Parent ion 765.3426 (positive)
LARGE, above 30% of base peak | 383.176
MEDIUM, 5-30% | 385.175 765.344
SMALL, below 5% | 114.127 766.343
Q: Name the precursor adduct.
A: [2M+H]+
Q: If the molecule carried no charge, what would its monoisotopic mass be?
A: 382.1675
Q: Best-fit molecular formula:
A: C17H26N4O4S
Q: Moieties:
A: amide; sulfonamide; piperidine; pyrimidine
Q: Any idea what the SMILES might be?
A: CC1CCCC(C)N1C(=O)Cn1cnc2c(c1=O)CCN(S(C)(=O)=O)C2
Q: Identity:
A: 3-[2-(2,6-dimethylpiperidin-1-yl)-2-oxoethyl]-7-methanesulfonyl-3H,4H,5H,6H,7H,8H-pyrido[3,4-d]pyrimidin-4-one
Q: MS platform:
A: Bruker timsTOF Pro 2
Q: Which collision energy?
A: 20 eV
Q: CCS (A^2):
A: 268.2
